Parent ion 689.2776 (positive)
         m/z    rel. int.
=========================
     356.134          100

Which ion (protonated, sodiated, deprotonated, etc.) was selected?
[2M+Na]+
Which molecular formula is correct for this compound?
C15H19N5O4
MS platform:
Bruker timsTOF Pro 2
Which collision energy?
40 eV
Collision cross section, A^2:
258.1
